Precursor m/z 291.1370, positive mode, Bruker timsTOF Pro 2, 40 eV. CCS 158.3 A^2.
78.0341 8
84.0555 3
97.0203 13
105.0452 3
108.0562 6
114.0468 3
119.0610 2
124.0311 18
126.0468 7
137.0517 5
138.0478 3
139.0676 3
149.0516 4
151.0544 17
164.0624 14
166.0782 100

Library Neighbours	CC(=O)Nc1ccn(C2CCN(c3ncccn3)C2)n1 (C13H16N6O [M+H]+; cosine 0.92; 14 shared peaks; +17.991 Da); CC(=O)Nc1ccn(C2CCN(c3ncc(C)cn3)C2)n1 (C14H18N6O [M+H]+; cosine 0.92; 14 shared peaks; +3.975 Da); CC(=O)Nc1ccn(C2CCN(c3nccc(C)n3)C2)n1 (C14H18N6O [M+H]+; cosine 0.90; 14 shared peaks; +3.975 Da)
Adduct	[M+H]+
Formula	C13H15FN6O
Fragments	166.0782 C8H9FN3+, 164.0624 C8H7FN3+, 124.0311 C5H3FN3+, 97.0203 C4H2FN2+, 78.0341 C5H4N+
Groups	amide, pyrrolidine, pyrazole, pyrimidine, aryl fluoride
Smiles	CC(=O)Nc1ccn(C2CCN(c3ncc(F)cn3)C2)n1
